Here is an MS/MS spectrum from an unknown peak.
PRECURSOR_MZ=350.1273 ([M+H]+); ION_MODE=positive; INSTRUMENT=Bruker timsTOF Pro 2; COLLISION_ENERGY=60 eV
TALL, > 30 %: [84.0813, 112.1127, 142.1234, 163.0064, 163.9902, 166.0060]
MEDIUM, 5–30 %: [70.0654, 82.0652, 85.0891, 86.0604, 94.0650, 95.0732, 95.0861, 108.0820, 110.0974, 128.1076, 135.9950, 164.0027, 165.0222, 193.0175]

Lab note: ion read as [M+H]+, so M = 350.1273 - 1.0073 = 349.1200 Da.
Accurate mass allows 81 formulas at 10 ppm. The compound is C17H20ClN3O3 (+2.0 ppm, 9 rings plus double bonds).
Major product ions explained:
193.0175 C9H6ClN2O+, loss of C8H15NO2
165.0222 C8H6ClN2+, loss of C9H15NO3
163.9902 C8H3ClNO+, loss of C9H18N2O2
163.0064 C8H4ClN2+, loss of C9H17NO3
142.1234 C8H16NO+, loss of C9H5ClN2O2
112.1127 C7H14N+, loss of C10H7ClN2O3
84.0813 C5H10N+, loss of C12H11ClN2O3
Note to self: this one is CC1CN(C(=O)Cn2cnc3c(Cl)cccc3c2=O)CC(C)(C)O1, C17H20ClN3O3.
Note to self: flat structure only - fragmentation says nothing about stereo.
